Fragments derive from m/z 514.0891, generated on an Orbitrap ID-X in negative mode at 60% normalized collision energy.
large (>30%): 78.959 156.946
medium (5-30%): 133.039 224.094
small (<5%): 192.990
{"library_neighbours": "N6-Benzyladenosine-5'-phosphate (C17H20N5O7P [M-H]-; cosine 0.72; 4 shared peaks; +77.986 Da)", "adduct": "[M-H]-", "formula": "C18H23N5O9P2", "precursor_ion": "C18H22N5O9P2-", "diagnostic_ions": "78.959 = metaphosphate", "rdbe": "11", "groups": "alcohol; benzene ring; imidazole; pyrimidine", "smiles": "O=P(O)(O)CP(=O)(O)OCC1OC(n2cnc3c(NCc4ccccc4)ncnc32)C(O)C1O"}
